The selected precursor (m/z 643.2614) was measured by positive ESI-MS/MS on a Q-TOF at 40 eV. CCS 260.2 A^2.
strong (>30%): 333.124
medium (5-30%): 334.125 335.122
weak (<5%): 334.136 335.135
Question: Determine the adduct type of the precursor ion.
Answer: [2M+Na]+
Question: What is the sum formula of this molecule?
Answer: C15H22N2O3S
Question: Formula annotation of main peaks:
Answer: 333.124 C15H22N2NaO3S+
